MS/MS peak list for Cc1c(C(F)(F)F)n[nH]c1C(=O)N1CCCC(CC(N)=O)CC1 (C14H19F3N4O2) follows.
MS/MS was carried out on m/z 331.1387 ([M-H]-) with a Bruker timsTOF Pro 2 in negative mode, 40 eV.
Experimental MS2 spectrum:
149.033	100	C5H4F3N2-
314.112	80	C14H15F3N3O2-
331.138	61	C14H18F3N4O2-
129.027	28	C5H3F2N2-
271.120	23	C14H15N4O2-
79.029	20	C4H3N2-
291.125	19	C14H16FN4O2-
243.122	15
192.039	6	C6H5F3N3O-
174.028	6	C6H3F3N3-
272.100	5	C12H13F3N3O-
313.128	5	C14H16F3N4O-
218.055	4	C8H7F3N3O-
109.020	4	C5H2FN2-
193.023	3
270.123	3	C13H15F3N3-
